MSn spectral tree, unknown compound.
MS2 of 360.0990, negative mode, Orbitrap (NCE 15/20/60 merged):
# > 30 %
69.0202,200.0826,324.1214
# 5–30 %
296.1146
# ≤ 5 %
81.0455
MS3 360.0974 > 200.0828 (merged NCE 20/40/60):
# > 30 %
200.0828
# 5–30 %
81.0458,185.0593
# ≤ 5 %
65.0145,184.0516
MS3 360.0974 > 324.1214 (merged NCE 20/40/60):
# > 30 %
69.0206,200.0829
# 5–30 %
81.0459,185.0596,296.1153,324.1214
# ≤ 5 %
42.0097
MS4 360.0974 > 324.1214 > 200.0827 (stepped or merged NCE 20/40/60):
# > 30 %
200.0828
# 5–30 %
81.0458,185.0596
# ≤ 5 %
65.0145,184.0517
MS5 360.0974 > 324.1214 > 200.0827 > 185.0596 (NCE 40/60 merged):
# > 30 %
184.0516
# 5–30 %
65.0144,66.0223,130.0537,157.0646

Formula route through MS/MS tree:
C15H15ClN7O2- -(C4H5ClN4O)-> C11H10N3O-
C15H15ClN7O2- -(ClH)-> C15H14N7O2- -(C4H4N4O)-> C11H10N3O- -(CH3)-> C10H7N3O-
adduct: [M+Cl]-
formula: C15H15N7O2
smiles: Cn1ccnc1C(=O)c1ccc(NC(=O)CCn2cnnn2)cc1
